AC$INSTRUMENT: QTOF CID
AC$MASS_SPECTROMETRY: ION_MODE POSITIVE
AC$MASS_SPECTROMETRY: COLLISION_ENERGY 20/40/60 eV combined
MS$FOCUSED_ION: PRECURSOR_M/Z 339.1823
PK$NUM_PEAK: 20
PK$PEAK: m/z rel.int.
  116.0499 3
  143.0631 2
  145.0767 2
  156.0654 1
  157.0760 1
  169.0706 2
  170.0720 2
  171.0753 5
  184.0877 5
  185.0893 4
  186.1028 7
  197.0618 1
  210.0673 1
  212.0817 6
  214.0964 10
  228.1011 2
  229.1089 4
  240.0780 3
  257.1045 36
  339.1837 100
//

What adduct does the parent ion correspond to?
[M+H]+
What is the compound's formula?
C19H22N4O2
Q: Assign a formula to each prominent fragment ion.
257.1045 C13H13N4O2+, 214.0964 C12H12N3O+, 212.0817 C12H10N3O+, 186.1028 C11H12N3+, 184.0877 C11H10N3+
Substructure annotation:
amide, pyridine, furan, pyrazole
Record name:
N-cyclohexyl-6-(furan-2-yl)-1,3-dimethyl-1H-pyrazolo[3,4-b]pyridine-4-carboxamide
Suggested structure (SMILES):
N(C(=O)c1cc(-c2ccco2)nc2c1c(C)nn2C)C1CCCCC1
